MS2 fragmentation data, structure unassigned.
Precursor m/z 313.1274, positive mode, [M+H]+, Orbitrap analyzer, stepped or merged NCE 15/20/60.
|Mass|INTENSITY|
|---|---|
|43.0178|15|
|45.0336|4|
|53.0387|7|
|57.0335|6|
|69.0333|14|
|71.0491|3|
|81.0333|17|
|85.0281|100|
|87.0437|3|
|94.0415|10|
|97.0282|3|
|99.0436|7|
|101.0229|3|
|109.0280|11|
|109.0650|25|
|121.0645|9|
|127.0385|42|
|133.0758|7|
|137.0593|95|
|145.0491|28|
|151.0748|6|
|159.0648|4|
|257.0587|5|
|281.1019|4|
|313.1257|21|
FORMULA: C15H20O7
SMILES: COc1ccc(C2OCC3OC(OC)C(O)C(O)C3O2)cc1
